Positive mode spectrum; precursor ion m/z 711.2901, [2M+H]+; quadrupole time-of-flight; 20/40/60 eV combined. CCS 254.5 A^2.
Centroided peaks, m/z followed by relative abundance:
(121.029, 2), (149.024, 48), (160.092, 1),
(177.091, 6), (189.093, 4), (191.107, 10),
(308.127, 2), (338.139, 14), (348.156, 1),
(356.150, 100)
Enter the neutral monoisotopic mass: 355.1420. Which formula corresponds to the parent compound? C20H21NO5. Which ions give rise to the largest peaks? 356.150 C20H22NO5+, 338.139 C20H20NO4+, 191.107 C12H15O2+, 189.093 C12H13O2+, 177.091 C11H13O2+, 149.024 C8H5O3+. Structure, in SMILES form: COc1cc(CC2CN(C(=O)c3cccc(C(=O)O)c3)C2)cc(OC)c1.
